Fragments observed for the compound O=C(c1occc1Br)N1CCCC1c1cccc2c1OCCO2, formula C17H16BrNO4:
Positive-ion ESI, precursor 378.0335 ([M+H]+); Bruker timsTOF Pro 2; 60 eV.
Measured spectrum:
+++ (above 30% of base peak) at m/z 172.9236 [C5H2BrO2+].
++ (5-30%) at m/z 117.0705 [C9H9+],174.0677 [C11H10O2+],115.0548 [C9H7+],118.0415 [C8H6O+],116.9340 [C3H2Br+],149.0601 [C9H9O2+],91.0546 [C7H7+],105.0702 [C8H9+],189.0913 [C12H13O2+],145.0652 [C10H9O+],144.9290 [C4H2BrO+],133.0653 [C9H9O+].
+ (below 5%) at m/z 128.9339 [C4H2Br+],129.0700 [C10H9+],128.0622 [C10H8+],131.0499 [C9H7O+],146.0722 [C10H10O+],127.0546 [C10H7+].
Collision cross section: 168.1
